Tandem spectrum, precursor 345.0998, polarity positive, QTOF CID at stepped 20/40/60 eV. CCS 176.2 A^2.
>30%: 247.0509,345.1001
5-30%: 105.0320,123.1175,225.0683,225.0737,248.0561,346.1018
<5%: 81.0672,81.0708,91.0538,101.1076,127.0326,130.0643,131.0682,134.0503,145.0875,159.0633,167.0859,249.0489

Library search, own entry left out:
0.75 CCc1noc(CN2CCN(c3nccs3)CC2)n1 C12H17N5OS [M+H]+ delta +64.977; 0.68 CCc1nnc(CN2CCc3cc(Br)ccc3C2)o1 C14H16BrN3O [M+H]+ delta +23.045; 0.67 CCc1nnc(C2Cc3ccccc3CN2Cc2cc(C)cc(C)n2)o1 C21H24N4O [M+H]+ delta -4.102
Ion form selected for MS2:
[M+Na]+
Candidate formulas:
C14H18N4O3S (+1.9 ppm), C9H13F3N8O2 (-2.4 ppm), C11H17ClF2N6O (-4.5 ppm), C9H19ClN8OS (+4.6 ppm), C12H20F5O2P (-4.7 ppm); 60 CHNOPSFCl formulas within 10 ppm
Formula:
C14H18N4O3S
Which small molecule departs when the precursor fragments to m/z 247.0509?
C4H6N2O
Which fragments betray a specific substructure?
91.0538 = benzyl/tropylium
Q: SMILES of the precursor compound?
CCc1noc(CN2CCCc3ccc(S(N)(=O)=O)cc32)n1
Exam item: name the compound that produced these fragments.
1-[(3-ethyl-1,2,4-oxadiazol-5-yl)methyl]-1,2,3,4-tetrahydroquinoline-7-sulfonamide
